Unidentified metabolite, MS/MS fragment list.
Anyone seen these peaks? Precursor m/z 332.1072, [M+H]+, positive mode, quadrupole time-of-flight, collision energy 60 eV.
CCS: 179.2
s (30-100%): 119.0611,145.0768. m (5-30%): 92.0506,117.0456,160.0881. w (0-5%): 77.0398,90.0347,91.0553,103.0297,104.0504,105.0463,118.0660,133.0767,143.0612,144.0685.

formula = C16H17N3O3S
smiles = c1cc(S(=O)(=O)NCc2cn3c(C)cccc3n2)ccc1OC
name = 4-methoxy-N-({5-methylimidazo[1,2-a]pyridin-2-yl}methyl)benzene-1-sulfonamide
